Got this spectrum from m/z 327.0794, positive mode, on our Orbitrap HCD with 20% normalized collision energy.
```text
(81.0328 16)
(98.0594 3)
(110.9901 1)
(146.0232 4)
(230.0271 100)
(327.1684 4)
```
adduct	[M+H]+
neutral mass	326.0725
formula	C17H14N2O3S
